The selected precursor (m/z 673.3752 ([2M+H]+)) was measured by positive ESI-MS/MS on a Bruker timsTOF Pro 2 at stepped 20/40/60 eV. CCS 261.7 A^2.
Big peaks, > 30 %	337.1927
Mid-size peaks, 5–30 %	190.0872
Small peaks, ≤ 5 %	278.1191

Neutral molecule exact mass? 336.1838
What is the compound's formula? C21H24N2O2
Annotated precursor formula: C42H49N4O4+
Key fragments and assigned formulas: 337.1927 C21H25N2O2+; 190.0872 C11H12NO2+
SMILES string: CCCNC(=O)c1cccc(C(=O)N2CCc3cc(C)c(C)cc32)c1
